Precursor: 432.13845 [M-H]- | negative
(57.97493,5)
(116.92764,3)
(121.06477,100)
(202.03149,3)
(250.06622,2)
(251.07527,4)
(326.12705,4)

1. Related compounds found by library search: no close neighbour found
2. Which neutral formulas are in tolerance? C17H33Cl2NO5S (+0.2 ppm), C24H23N3O3S (-0.7 ppm), C16H27N5O5S2 (+0.8 ppm), C21H24FN3O4S (-3.3 ppm); 100 CHNOPSFCl formulas within 5 ppm
3. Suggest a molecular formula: C24H23N3O3S
4. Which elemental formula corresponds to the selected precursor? C24H22N3O3S-
5. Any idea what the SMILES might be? c1cc(-c2csc3nc(C)cc(=O)n23)ccc1NC(=O)C(C)Oc1cc(C)ccc1C
6. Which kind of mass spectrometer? Orbitrap ID-X
7. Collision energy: NCE 60%
